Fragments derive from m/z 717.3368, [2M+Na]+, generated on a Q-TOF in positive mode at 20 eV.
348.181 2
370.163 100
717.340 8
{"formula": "C19H25NO5", "fragments": "370.163 C19H25NNaO5+"}
